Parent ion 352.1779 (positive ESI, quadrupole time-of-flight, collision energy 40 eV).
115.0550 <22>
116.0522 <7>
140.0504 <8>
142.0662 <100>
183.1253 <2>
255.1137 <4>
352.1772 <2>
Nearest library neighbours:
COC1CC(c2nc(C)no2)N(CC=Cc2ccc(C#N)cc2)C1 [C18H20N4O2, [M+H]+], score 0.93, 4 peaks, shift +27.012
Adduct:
[M+H]+
Formula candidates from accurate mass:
C11H23ClFN9O (+2.3 ppm), C19H21N5O2 (+3.1 ppm), C10H24F3N5O5 (-6.6 ppm); 38 CHNOPSFCl formulas within 10 ppm
What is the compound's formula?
C19H21N5O2
Key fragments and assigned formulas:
255.1137 C15H15N2O2+, 142.0662 C10H8N+, 140.0504 C10H6N+, 116.0522 C8H6N+, 115.0550 C9H7+
Give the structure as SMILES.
CCn1cnnc1C1CN(C(=O)C2(c3ccc(C#N)cc3)CC2)CCO1
Compound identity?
4-{1-[2-(4-ethyl-4H-1,2,4-triazol-3-yl)morpholine-4-carbonyl]cyclopropyl}benzonitrile
